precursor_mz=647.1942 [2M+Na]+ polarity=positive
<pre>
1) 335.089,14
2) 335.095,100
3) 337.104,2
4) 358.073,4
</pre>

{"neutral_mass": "312.1023", "formula": "C16H13FN4O2", "instrument": "Bruker timsTOF Pro 2", "collision_energy": "40 eV", "ccs": "235.6"}
